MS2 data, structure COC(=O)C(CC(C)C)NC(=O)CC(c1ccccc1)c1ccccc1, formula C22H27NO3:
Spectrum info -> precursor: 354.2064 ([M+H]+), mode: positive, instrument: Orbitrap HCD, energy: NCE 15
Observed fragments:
Tall [> 30 %]: 146.1176 [C7H16NO2+] 86.0963 [C5H12N+]. Medium [5–30 %]: 354.2063 [C22H28NO3+] 322.1803 [C21H24NO2+] 294.1856 [C20H24NO+] 167.0857 [C13H11+].
